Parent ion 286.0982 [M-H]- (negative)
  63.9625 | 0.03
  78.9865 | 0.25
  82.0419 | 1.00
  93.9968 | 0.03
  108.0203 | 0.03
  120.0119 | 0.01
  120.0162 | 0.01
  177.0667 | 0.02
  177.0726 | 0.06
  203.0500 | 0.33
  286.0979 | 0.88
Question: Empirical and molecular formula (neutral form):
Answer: C10H17N5O3S
Question: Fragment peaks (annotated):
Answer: 203.0500 C7H11N2O3S-, 108.0203 C4H2N3O-, 82.0419 C3H4N3-, 78.9865 CH3O2S-, 63.9625 O2S-
Question: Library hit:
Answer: 1-(1-methanesulfonylpiperidin-4-yl)-3-(1H-pyrazol-4-yl)urea
Question: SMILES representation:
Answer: CS(=O)(=O)N1CCC(NC(=O)Nc2cn[nH]c2)CC1
Question: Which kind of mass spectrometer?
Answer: Bruker timsTOF Pro 2
Question: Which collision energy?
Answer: 20/40/60 eV combined
Question: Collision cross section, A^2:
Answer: 159.3
